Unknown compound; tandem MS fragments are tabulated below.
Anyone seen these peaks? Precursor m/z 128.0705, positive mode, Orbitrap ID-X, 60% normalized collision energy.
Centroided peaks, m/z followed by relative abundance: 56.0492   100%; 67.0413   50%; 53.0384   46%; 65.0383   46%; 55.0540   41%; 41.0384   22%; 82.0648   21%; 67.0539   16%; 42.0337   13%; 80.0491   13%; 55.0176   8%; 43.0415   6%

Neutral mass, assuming [M+H]+: 128.0705 - 1.0073 = 127.0632 Da.
Restricting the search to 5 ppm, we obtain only C6H9NO2 (deviation -0.8 ppm, RDBE 3).
Observed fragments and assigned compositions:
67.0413 C4H5N+, loss of C2H5O2
65.0383 C5H5+, loss of CH5NO2
56.0492 C3H6N+, loss of C3H4O2
55.0540 C4H7+, loss of C2H3NO2
53.0384 C4H5+, loss of glycine (C2H5NO2)
The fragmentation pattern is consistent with O=C(O)C12CC(CN1)C2, formula C6H9NO2.
